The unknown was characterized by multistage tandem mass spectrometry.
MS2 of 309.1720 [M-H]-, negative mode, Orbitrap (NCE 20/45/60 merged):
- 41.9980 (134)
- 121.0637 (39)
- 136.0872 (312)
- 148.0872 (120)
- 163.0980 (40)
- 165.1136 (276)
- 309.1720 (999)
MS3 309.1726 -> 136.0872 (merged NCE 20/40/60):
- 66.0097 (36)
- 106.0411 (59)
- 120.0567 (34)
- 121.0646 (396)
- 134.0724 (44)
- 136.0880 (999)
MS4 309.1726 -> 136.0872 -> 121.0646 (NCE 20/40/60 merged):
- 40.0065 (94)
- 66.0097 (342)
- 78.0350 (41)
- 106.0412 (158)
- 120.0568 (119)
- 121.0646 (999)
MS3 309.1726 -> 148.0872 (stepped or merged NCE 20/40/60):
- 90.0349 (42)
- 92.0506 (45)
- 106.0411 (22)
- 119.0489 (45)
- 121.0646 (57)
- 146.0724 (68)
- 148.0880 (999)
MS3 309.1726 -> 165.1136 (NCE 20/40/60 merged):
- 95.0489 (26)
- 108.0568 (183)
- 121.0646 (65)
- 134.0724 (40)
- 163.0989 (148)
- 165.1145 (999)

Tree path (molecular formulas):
C18H21N4O- -(C11H11NO)-> C7H10N3- -(CH3)-> C6H7N3-
C18H21N4O- -(C10H11NO)-> C8H10N3-
C18H21N4O- -(C10H8O)-> C8H13N4-
Formula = C18H22N4O
Smiles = Cc1nc(C2CCN(C(=O)C3(c4ccccc4)CC3)CC2)n[nH]1
